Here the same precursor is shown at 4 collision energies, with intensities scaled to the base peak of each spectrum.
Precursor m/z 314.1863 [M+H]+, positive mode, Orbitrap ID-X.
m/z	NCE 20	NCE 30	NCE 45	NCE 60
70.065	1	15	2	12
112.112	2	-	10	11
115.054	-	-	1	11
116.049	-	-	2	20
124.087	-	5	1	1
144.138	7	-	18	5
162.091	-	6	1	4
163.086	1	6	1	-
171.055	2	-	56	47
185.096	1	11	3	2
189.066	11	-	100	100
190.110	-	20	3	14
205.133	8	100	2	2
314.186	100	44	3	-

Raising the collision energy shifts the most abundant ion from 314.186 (C18H24N3O2+) to 189.066 (C10H9N2O2+).
{"fragments": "190.110 C11H14N2O+; 189.066 C10H9N2O2+; 171.055 C10H7N2O+; 144.138 C8H18NO+; 116.049 C8H6N+; 112.112 C7H14N+; 70.065 C4H8N+", "formula": "C18H23N3O2", "smiles": "COCCC1CCN(C(=O)c2cc(-c3ccccc3)n[nH]2)CC1", "name": "4-(2-METHOXYETHYL)-1-(3-PHENYL-1H-PYRAZOLE-5-CARBONYL)PIPERIDINE"}
